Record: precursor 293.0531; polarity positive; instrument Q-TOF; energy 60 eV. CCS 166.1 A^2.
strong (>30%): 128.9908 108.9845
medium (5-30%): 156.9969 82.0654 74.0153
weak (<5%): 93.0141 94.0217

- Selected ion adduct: [M+H]+
- Write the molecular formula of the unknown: C11H14ClFN2O2S
- Proposed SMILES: NCC1CCN(S(=O)(=O)c2ccc(F)c(Cl)c2)C1
